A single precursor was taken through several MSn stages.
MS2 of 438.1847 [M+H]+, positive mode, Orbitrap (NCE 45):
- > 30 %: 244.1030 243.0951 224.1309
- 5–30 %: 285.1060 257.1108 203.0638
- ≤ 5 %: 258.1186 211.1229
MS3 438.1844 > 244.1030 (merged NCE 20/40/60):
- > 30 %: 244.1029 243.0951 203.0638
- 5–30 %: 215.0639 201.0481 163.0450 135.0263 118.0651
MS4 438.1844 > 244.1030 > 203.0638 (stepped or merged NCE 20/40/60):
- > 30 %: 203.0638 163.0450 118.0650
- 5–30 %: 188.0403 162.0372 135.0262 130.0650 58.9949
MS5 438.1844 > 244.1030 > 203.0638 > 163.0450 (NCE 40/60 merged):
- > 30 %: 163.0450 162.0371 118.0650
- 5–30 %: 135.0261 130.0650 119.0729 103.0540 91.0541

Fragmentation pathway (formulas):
C24H28N3O3S+ -(C10H12NO3)-> C14H16N2S+ -(C3H5)-> C11H11N2S+ -(C2H2N)-> C9H9NS+
formula	C24H27N3O3S
smiles	COc1ccc(OC)c(NC(=O)CSC2=NC3(CCCC3)N=C2c2ccc(C)cc2)c1
